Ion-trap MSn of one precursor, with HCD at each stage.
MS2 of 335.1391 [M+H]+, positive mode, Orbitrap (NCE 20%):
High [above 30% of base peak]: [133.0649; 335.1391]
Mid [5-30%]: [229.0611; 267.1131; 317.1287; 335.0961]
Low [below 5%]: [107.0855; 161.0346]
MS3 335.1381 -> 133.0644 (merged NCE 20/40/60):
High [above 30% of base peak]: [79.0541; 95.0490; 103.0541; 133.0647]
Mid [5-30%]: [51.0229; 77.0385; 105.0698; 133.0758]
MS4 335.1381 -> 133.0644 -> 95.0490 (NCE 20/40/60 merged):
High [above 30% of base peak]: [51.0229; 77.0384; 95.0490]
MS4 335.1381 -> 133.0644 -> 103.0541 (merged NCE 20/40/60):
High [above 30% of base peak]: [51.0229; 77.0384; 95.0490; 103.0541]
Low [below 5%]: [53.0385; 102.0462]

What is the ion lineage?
C20H19N2O3+ -(C11H10N2O2)-> C9H9O+ -(C3H2)-> C6H7O+
C20H19N2O3+ -(C11H10N2O2)-> C9H9O+ -(CH2O)-> C8H7+
- Which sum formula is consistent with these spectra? C20H18N2O3
- Structure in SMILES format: CCc1ccc(C(=O)Nc2cccc(NC(=O)c3ccco3)c2)cc1
